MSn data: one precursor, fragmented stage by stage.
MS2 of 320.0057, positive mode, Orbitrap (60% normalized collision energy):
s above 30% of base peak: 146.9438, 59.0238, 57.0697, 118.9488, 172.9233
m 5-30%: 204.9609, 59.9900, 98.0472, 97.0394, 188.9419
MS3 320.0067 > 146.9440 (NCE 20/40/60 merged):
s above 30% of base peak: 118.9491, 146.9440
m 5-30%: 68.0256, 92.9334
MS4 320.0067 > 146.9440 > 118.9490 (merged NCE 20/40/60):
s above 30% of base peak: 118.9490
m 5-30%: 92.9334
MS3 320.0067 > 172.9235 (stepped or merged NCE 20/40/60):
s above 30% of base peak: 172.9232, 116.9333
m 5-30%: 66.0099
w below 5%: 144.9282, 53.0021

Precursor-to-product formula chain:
C10H15BrN3O2S+ -(C6H11N3OS)-> C4H4BrO+ -(CO)-> C3H4Br+
C10H15BrN3O2S+ -(C5H13N3S)-> C5H2BrO2+
ADDUCT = [M+H]+
FORMULA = C10H14BrN3O2S
SMILES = C(C)(C)CNC(=S)NNC(=O)c1ccc(Br)o1
